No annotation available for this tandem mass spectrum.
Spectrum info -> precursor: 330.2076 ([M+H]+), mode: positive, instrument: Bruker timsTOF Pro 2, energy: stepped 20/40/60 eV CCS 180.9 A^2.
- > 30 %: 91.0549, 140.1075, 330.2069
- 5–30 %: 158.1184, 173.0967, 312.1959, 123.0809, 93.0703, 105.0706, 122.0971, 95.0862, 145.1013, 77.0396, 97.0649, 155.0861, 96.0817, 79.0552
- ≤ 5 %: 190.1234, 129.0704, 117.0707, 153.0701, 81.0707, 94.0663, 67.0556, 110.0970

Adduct [M+H]+ -> M = 330.2076 - 1.0073 = 329.2003 Da
18 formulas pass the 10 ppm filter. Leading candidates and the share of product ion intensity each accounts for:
C17H28FNO4 +0.3 ppm, 81%
C20H27NO3 +3.7 ppm, 95%
C14H28N5O2P +6.9 ppm, 90%
C15H25F2N5O -7.3 ppm, 78%
C13H24FN7O2 +8.4 ppm, 90%
C20H27NO3 (+3.7 ppm, RDBE 8) gives the best fit to the product ions.
Fragment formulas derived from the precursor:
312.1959 C20H26NO2+, loss of water (H2O)
173.0967 C12H13O+, loss of C8H15NO2
158.1184 C8H16NO2+, loss of C12H12O
140.1075 C8H14NO+, loss of C12H14O2
91.0549 C7H7+, loss of C13H21NO3; benzyl/tropylium
Cleavage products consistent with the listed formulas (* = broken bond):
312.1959 *C1CC(NC(=O)CC2CC(c3ccccc3)C2)C12CCOCC2
173.0967 *C(=O)CC1CC(c2ccccc2)C1
158.1184 *NC1CC(O)C12CCOCC2
140.1075 *NC1CC(*)C12CCOCC2
Verdict: C12(CCOCC1)C(O)CC2NC(=O)CC1CC(c2ccccc2)C1 (formula C20H27NO3).
